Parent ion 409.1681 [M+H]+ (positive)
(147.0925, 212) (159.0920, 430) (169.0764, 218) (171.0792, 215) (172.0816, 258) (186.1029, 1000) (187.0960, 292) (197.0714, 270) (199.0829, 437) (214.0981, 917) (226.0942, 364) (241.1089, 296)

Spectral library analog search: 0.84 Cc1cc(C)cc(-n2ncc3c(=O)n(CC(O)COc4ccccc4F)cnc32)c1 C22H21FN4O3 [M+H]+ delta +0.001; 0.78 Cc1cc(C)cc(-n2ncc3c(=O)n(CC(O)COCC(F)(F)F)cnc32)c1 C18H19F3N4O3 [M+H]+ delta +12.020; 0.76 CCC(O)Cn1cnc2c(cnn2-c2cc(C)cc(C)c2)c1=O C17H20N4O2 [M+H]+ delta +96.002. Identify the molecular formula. C22H21FN4O3. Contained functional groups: alcohol; benzene ring; pyrazole; pyrimidine; aryl fluoride. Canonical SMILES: Cc1cc(C)cc(-n2ncc3c(=O)n(CC(O)COc4ccc(F)cc4)cnc32)c1. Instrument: Bruker timsTOF Pro 2. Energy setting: 60 eV. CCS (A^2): 199.0.
